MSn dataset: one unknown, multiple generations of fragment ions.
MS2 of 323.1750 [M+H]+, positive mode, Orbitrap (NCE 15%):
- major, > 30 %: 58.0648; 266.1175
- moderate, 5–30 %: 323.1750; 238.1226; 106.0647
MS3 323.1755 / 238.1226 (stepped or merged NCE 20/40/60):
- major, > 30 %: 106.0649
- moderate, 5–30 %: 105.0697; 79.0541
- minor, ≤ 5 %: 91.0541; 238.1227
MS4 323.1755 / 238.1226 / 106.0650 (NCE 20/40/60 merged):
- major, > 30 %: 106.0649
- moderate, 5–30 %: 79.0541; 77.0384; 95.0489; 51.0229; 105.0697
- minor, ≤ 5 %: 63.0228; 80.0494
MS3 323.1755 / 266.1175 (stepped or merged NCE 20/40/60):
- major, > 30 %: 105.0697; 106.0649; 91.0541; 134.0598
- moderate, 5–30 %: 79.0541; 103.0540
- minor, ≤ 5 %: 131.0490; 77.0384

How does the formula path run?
C20H23N2O2+, minus C4H7NO gives C16H16NO+, minus C9H8O gives C7H8N+
C20H23N2O2+, minus C3H7N gives C17H16NO2+
Neutral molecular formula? C20H22N2O2
Top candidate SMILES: O=C(CCc1ccccc1)Nc1ccc(CC(=O)NC2CC2)cc1
